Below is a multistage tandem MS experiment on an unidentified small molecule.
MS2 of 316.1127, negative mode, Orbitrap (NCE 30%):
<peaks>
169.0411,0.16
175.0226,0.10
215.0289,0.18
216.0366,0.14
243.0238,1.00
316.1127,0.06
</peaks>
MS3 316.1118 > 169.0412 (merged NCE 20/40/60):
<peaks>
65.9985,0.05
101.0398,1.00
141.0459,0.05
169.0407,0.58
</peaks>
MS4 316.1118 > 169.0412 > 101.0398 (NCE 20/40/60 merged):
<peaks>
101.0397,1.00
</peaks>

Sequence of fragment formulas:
C16H18N3O2S- -(C6H13NOS)-> C10H5N2O-
ADDUCT: [M-H]-
FORMULA: C16H19N3O2S
SMILES: CCN(CC)C(=O)CSc1nc(=O)cc(-c2ccccc2)[nH]1
